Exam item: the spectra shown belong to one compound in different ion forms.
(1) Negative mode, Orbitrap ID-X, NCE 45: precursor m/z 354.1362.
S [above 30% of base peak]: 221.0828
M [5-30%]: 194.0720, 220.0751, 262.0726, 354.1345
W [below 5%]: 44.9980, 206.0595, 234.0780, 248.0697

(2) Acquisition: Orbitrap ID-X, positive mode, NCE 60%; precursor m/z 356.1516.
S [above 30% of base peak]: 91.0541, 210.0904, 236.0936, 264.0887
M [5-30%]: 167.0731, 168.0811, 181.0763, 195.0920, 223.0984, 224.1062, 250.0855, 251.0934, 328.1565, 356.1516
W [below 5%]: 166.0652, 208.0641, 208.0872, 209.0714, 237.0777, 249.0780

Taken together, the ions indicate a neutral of 355.1435 from 354.1362 as [M-H]-, 355.1443 from 356.1516 as [M+H]+.
Molecular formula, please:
C21H17N5O
For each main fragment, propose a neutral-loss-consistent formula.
from the [M+H]+ precursor, 264.0887 C14H10N5O+, 251.0934 C14H11N4O+, 250.0855 C14H10N4O+, 236.0936 C13H10N5+, 91.0541 C7H7+
Structure, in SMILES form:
O=C1Nc2cc3[nH]nc(-c4ccncc4)c3cc2CN1Cc1ccccc1
